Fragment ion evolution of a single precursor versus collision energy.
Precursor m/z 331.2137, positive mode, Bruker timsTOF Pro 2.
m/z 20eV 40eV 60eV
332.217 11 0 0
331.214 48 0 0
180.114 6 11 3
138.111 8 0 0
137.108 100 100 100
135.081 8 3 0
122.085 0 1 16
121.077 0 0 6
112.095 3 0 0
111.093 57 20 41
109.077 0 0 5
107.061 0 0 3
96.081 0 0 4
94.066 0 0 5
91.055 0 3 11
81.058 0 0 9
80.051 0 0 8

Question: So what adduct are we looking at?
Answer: [M+H]+
Question: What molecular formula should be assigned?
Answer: C18H26N4O2
Question: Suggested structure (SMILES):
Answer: CCOc1ccccc1CNC(=O)NC(C)c1c(C)nn(C)c1C
